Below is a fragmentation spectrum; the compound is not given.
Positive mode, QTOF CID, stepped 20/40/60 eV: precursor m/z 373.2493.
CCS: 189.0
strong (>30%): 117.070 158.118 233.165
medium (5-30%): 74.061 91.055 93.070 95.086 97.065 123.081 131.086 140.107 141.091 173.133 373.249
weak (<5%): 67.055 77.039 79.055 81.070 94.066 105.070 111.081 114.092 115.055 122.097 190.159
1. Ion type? [M+H]+
2. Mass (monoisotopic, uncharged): 372.2413
3. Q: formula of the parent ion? C22H33N2O3+
4. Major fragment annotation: 233.165 C14H21N2O+; 158.118 C8H16NO2+; 141.091 C8H13O2+; 131.086 C10H11+; 117.070 C9H9+
5. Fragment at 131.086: C10H11+
6. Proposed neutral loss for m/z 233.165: C8H12O2
7. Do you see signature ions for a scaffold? 91.055 = benzyl/tropylium
8. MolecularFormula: C22H32N2O3
9. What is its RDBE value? 8
10. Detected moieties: urea; benzene ring
11. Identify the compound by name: 1-{2,6-dioxaspiro[4.5]decan-9-yl}-3-{[(1R,3S)-3-(propan-2-yl)-2,3-dihydro-1H-inden-1-yl]methyl}urea
12. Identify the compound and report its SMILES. CC(C)C1CC(CNC(=O)NC2CCOC3(CCOC3)C2)c2ccccc21
